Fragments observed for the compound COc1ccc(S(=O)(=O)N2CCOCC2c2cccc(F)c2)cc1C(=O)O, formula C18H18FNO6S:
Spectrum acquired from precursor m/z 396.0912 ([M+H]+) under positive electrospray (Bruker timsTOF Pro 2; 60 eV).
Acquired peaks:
high, 30-100%: 179.060, 189.034, 97.047, 178.017. mid, 5-30%: 185.037, 91.054, 178.025, 190.049, 202.080, 150.023, 109.090. low, 0-5%: 136.058.
